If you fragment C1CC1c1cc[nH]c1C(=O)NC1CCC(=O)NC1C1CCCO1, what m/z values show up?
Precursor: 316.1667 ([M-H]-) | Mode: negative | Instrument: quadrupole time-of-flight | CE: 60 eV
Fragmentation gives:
106.0666=100 = C7H8N-
131.0607=32 = C8H7N2-
136.0763=11 = C8H10NO-
149.0712=8 = C8H9N2O-
78.0352=8 = C5H4N-
104.0504=7 = C7H6N-
105.0583=6 = C7H7N-
82.0301=4 = C4H4NO-
CCS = 181.6
